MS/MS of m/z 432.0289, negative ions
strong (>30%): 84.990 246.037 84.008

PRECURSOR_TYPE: [M+Cl]-. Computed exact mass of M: 397.0596. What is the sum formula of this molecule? C18H14F3NO4S. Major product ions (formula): 246.037 C13H6F2NO2-; 84.990 CF3O-; 84.008 C3H2NO2-. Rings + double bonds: 11. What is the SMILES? O=C(NCC(O)c1ccc(-c2cccs2)o1)c1ccc(OC(F)(F)F)cc1. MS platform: Orbitrap ID-X. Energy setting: NCE 60%.
